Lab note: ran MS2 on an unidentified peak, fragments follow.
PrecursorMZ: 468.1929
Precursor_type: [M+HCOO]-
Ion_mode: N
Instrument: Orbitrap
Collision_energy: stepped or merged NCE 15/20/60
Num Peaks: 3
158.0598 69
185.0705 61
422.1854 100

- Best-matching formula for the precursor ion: C28H26N3O4-
- Label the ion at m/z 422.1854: C27H24N3O2-
- Determine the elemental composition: C27H25N3O2
- Putative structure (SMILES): c1cccc(C2C(C(=O)NCCc3c[nH]c4ccccc34)c3ccccc3C(=O)N2C)c1
